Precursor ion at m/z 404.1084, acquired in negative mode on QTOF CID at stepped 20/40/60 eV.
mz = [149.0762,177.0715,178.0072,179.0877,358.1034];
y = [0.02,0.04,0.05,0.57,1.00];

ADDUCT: [M+HCOO]-
FORMULA: C18H18FN3O2S
GROUPS: amide; benzene ring; imidazole; thiazole; aryl fluoride
SMILES: C(=O)(NCc1cn2ccsc2n1)C1(c2cccc(F)c2)CCOCC1
